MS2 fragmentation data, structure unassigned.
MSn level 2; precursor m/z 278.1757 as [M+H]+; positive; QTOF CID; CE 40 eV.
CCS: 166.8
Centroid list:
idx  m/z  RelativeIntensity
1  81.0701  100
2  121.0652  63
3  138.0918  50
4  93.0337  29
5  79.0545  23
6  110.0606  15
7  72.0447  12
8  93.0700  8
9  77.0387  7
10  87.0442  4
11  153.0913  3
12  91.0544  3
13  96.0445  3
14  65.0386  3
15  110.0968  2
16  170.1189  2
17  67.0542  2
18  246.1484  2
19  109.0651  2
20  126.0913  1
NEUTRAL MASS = 277.1678
FORMULA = C16H23NO3
SMILES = COC(=O)C1C2CCC(C2)C1NC(=O)C1CC=CCC1
